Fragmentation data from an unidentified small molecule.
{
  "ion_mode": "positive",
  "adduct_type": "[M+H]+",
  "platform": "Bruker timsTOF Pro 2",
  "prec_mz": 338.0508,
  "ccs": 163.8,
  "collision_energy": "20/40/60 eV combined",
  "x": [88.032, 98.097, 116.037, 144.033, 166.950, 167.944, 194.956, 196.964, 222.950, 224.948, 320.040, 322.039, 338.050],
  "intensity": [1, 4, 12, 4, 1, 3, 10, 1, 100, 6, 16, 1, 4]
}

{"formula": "C14H16BrN3O2", "smiles": "CN(CC1(CO)CC1)C(=O)c1cnn2cccc(Br)c12"}
